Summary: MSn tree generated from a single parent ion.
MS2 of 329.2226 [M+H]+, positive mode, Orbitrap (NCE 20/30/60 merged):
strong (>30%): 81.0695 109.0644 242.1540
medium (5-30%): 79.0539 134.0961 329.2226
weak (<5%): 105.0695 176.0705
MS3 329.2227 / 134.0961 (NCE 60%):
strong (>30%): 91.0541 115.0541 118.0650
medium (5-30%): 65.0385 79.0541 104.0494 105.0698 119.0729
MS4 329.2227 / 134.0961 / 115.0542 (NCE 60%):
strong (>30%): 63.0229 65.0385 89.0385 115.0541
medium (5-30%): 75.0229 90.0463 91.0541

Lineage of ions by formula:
C20H29N2O2+, minus C11H17NO2 gives C9H12N+, minus H5N gives C9H7+
1. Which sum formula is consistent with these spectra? C20H28N2O2
2. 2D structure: Cc1cccc(C(CNC(=O)C2C3CCCC32)N2CCOCC2)c1
